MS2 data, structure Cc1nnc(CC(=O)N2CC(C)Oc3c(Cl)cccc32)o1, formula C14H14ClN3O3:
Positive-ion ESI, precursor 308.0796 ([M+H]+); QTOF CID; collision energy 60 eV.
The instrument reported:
mz	height
91.055	0.12
99.000	0.34
111.995	0.18
114.011	0.17
118.066	0.15
120.045	0.25
126.995	0.20
134.061	0.12
139.990	0.43
146.060	0.16
154.006	1.00
167.013	0.17
